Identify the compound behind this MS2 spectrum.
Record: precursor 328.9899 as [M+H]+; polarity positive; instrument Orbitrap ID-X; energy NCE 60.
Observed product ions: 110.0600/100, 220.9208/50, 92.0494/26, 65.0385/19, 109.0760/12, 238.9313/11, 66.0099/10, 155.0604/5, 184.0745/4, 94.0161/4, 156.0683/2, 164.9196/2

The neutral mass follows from [M+H]+ as 328.9899 - 1.0073 = 327.9826 Da.
Elemental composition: C10H9IN4O, +1.6 ppm, RDBE 8.
Explained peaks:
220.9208 C4H2IN2O+, loss of C6H8N2
184.0745 C10H8N4+, loss of H2IO
109.0760 C6H9N2+, loss of C4HIN2O
94.0161 C4H2N2O+, loss of C6H8IN2
92.0494 C6H6N+, loss of C4H4IN3O
Annotation: O=C(NCc1ccccn1)c1[nH]ncc1I, C10H9IN4O
